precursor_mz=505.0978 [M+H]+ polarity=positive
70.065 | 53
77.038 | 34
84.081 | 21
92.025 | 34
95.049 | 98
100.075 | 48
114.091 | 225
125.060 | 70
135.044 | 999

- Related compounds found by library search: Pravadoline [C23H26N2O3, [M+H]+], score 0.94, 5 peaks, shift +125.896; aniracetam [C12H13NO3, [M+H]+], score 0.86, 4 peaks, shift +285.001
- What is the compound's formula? C23H25IN2O3
- Ontology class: Indoles and derivatives / Benzoylindoles
- Annotation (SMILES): COc1ccc(C(=O)c2c(C)n(CCN3CCOCC3)c3cc(I)ccc23)cc1
- Which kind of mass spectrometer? Orbitrap ID-X
- Which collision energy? NCE 60%
